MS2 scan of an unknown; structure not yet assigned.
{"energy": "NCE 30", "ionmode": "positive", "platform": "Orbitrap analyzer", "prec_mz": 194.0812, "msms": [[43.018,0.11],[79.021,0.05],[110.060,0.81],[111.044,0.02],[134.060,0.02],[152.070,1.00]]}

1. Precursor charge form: [M+H]+
2. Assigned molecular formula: C10H11NO3
3. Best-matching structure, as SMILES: N(C(C)=O)c1ccc(OC(C)=O)cc1
4. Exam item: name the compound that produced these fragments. Diacetamate
